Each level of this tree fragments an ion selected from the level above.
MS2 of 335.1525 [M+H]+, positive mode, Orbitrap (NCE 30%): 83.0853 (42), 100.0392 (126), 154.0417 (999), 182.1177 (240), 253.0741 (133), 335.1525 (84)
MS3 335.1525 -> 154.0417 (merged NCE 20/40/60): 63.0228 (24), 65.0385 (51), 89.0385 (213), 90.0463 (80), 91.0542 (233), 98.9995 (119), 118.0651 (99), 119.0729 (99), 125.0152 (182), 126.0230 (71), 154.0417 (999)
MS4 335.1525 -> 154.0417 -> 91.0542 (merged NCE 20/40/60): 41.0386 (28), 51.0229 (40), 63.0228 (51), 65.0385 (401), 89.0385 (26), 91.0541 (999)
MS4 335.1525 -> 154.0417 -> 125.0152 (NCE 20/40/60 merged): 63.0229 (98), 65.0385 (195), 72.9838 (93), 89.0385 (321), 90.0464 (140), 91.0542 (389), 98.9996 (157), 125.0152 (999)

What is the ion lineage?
C18H24ClN2O2+ -(C10H15NO2)-> C8H9ClN+ -(CH2ClN)-> C7H7+
C18H24ClN2O2+ -(C10H15NO2)-> C8H9ClN+ -(CH3N)-> C7H6Cl+
Identify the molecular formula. C18H23ClN2O2. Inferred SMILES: Cc1ccc(N2CC(C(=O)NC3CCCCC3)CC2=O)cc1Cl.
